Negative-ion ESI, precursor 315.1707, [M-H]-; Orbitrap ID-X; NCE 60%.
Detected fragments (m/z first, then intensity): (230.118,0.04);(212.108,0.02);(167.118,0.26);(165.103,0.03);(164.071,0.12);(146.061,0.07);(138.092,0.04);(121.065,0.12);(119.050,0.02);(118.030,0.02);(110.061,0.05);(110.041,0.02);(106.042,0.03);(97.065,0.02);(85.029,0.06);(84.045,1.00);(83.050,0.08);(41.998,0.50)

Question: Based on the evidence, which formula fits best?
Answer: C18H24N2O3
Question: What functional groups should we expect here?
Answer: amide; phenol; benzene ring; piperidine
Question: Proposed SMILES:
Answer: CCc1ccc(O)c(C(=O)N2CCC(NC(=O)C3CC3)CC2)c1
